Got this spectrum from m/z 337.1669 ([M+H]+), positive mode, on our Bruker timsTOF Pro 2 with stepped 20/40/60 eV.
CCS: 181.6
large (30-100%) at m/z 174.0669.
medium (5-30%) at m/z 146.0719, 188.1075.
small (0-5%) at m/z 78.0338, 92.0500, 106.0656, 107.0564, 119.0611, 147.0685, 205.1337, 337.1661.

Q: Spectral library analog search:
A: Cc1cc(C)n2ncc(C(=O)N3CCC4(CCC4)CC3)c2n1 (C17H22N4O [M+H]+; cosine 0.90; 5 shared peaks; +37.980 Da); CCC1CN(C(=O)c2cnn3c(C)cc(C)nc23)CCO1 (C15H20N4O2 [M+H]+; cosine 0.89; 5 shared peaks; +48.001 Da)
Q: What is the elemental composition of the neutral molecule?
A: C19H20N4O2
Q: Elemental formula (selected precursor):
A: C19H21N4O2+
Q: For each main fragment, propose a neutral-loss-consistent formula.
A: 174.0669 C9H8N3O+; 146.0719 C8H8N3+
Q: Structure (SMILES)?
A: Cc1cc(C)n2ncc(C(=O)N3CCOC(c4ccccc4)C3)c2n1
